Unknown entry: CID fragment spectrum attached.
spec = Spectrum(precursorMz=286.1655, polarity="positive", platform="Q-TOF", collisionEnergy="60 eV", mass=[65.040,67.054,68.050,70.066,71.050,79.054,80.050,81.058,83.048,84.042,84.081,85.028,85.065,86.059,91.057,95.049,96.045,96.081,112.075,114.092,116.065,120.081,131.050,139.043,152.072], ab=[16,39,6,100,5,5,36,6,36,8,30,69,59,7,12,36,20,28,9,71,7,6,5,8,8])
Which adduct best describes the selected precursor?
[M+H]+
State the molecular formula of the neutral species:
C14H23NO5
Connectivity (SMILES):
CCOC1CC1C(=O)N(CCC(=O)O)CC1CCCO1
